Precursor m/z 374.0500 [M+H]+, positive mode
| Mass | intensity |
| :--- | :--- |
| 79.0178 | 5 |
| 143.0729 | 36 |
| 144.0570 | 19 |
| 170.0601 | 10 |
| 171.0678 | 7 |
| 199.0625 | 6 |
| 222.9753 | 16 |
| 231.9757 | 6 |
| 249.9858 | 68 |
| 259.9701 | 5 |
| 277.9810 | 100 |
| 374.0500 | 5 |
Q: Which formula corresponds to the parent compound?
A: C17H16BrN3O2
Q: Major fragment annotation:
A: 277.9810 C12H9BrNO2+; 249.9858 C11H9BrNO+; 231.9757 C11H7BrN+; 199.0625 C12H9NO2+; 171.0678 C11H9NO+; 170.0601 C11H8NO+; 143.0729 C10H9N+; 79.0178 C5H3O+
Q: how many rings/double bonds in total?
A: 11
Q: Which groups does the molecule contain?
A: amide, benzene ring, furan, pyrazole, aryl bromide
Q: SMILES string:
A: Cc1cc(C)n(Cc2ccc(C(=O)Nc3cccc(Br)c3)o2)n1
Q: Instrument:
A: Orbitrap ID-X
Q: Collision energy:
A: stepped or merged NCE 20/30/60
